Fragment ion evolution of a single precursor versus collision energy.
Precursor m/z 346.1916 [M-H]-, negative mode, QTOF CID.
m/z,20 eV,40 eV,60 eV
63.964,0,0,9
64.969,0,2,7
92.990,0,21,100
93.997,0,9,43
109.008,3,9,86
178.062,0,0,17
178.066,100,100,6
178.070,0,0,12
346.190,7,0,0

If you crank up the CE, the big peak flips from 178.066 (C5H12N3O2S-) to 92.990 (CH3NO2S-).
1. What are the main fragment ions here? 178.066 C5H12N3O2S-, 93.997 CH4NO2S-, 92.990 CH3NO2S-
2. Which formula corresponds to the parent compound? C14H29N5O3S
3. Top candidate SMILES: CNS(=O)(=O)N1CCN(C(=O)NCCN2CCC(C)CC2)CC1
